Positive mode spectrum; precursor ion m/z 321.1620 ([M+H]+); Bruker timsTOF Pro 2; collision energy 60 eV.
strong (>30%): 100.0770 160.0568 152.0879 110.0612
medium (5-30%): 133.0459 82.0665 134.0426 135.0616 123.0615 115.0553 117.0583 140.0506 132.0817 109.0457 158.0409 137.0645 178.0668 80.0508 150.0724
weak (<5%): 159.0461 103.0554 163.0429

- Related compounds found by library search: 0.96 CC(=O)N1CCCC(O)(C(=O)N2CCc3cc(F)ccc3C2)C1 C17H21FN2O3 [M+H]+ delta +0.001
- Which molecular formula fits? C17H21FN2O3
- List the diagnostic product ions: 109.0457 = fluorobenzyl
- Structural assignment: CC(=O)N1CCCC(O)(C(=O)N2CCc3cccc(F)c3C2)C1
